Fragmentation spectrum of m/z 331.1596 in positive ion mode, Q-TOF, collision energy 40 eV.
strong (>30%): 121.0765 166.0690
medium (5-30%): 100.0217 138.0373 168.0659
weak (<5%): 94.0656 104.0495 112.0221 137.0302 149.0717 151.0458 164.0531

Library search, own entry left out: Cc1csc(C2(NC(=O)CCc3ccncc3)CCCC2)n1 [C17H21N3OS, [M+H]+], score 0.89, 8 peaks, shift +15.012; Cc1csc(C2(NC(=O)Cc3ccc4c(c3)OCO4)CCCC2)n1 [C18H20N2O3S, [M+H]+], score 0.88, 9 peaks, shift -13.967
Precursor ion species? [M+H]+
Which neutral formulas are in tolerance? C13H25ClF2N2O3 (+0.4 ppm), C17H22N4OS (+2.7 ppm), C15H24FN2O3P (+4.4 ppm), C11H27ClN4O3S (+9.3 ppm), C17H19FN4O2 (+9.4 ppm); 46 CHNOPSFCl formulas within 10 ppm
What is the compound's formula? C17H22N4OS
Product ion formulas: 166.0690 C9H12NS+, 138.0373 C7H8NS+, 121.0765 C7H9N2+, 100.0217 C4H6NS+, 94.0656 C6H8N+
Compound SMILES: Cc1csc(C2(NC(=O)C3CCc4[nH]cnc4C3)CCCC2)n1
